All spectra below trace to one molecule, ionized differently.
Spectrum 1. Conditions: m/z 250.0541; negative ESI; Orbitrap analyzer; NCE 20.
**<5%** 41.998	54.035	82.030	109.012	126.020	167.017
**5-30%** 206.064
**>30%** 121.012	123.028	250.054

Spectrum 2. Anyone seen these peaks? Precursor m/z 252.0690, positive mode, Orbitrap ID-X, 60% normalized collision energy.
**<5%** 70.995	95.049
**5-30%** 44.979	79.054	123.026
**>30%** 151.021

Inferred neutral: 251.0614 from 250.0541 as [M-H]-; 251.0617 from 252.0690 as [M+H]+
State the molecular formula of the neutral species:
C12H13NO3S
What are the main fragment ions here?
from the [M+H]+ precursor, 151.021 C8H7OS+, 123.026 C7H7S+
What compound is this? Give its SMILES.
O=C(NC1(C(=O)O)CC1)c1cc2c(s1)CCC2
